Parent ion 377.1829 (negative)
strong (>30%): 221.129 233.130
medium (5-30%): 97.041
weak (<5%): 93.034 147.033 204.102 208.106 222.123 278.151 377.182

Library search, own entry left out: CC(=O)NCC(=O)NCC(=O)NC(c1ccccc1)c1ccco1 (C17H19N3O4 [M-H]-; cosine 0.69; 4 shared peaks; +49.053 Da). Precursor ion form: [M+HCOO]-. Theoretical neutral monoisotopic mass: 332.1848. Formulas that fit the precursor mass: C15H26F2N4S (+0.2 ppm), C17H24N4O3 (-0.4 ppm), C13H28F3N2O2P (+1.9 ppm), C10H24N10OS (-2.5 ppm); 25 CHNOPSFCl formulas within 10 ppm. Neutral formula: C17H24N4O3. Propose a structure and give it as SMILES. Cc1noc(CCNC(=O)NC(C)c2cccc(OC(C)C)c2)n1. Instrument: Bruker timsTOF Pro 2. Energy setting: stepped 20/40/60 eV. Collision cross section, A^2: 197.6.
